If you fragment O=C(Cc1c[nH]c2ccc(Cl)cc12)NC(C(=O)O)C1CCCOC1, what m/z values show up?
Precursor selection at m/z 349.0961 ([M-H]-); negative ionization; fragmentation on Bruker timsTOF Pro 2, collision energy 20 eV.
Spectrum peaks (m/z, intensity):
158.082:907 190.007:348 305.108:110 349.096:999
Ion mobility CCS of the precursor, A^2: 188.2
